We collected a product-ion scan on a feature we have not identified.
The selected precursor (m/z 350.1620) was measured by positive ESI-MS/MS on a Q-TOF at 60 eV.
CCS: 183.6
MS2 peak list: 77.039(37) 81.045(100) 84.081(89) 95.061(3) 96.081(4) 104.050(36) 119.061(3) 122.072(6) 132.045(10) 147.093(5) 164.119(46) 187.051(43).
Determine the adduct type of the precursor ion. [M+H]+. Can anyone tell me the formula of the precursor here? C19H20N5O2+. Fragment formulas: 187.051 C10H7N2O2+; 164.119 C9H14N3+; 84.081 C5H10N+; 81.045 C4H5N2+; 77.039 C6H5+. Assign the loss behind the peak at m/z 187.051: C9H13N3. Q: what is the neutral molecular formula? C19H19N5O2. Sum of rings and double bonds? 13. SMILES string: O=C(c1nn(-c2ccccc2)cc1O)N1CCCCC1c1ncccn1. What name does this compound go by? 1-phenyl-3-[2-(pyrimidin-2-yl)piperidine-1-carbonyl]-1H-pyrazol-4-ol.
